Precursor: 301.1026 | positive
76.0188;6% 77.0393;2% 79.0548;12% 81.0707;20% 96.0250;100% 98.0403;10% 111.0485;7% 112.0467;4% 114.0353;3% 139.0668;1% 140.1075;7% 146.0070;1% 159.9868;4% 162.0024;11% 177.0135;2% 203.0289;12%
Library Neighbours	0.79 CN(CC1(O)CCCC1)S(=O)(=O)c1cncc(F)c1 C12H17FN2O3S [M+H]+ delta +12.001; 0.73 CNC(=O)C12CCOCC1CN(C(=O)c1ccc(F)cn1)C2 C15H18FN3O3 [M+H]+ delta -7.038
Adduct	[M+H]+
Formula	C13H17FN2O3S
Fragments	203.0289 C7H8FN2O2S+; 162.0024 C5H5FNO2S+; 96.0250 C5H3FN+; 81.0707 C6H9+; 79.0548 C6H7+
Rdbe	6
Smiles	O=S(=O)(c1cncc(F)c1)N1CCOCC12CCCC2
Instrument	Bruker timsTOF Pro 2
Collision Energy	40 eV
